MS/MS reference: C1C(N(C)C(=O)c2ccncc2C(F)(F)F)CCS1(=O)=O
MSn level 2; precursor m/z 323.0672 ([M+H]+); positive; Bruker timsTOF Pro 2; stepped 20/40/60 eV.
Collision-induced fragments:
dominant at m/z 146.021 [C6H3F3N+]	174.016 [C7H3F3NO+]	323.067 [C12H14F3N2O3S+].
intermediate at m/z 119.012	148.037 [C6H5F3N+]	161.045	161.072	162.053	229.057 [C10H8F3N2O+]	230.066	257.089 [C12H12F3N2O+]	258.098 [C12H13F3N2O+].
